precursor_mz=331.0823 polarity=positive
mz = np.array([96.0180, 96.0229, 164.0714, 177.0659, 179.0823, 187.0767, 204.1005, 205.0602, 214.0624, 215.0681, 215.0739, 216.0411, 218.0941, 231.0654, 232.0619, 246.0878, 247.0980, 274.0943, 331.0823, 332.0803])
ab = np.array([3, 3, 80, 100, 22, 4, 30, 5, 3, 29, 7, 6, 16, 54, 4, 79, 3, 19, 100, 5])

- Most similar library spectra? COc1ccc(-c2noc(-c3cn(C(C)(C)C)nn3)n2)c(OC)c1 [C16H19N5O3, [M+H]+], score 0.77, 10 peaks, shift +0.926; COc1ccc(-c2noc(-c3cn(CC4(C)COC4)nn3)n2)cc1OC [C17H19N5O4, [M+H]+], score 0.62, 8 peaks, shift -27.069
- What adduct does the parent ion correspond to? [M+Na]+
- Best-fit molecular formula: C15H17ClN2O3
- Interpreted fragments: 231.0654 C11H13ClN2Na+; 177.0659 C9H9N2O2+; 164.0714 C9H10NO2+
- Structure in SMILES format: O=C(c1cc(Cl)c[nH]1)N(Cc1ccco1)CC1CCCO1
- Proper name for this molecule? 4-chloro-N-[(furan-2-yl)methyl]-N-[(oxolan-2-yl)methyl]-1H-pyrrole-2-carboxamide
- Instrument: Bruker timsTOF Pro 2
- Collision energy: 20 eV
- CCS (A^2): 180.9
